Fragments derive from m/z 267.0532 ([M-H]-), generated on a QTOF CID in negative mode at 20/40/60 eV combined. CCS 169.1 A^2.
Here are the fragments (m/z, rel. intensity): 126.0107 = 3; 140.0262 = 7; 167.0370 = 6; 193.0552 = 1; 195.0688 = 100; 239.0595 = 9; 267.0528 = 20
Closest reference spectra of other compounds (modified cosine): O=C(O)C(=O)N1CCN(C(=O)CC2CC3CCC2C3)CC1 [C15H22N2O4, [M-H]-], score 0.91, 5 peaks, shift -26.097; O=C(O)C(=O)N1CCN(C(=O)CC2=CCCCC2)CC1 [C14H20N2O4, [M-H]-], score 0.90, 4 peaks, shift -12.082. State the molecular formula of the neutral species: C12H13ClN2O3. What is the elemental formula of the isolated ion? C12H12ClN2O3-. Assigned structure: O=C(O)C(=O)NC1CCN(c2ccccc2Cl)C1.
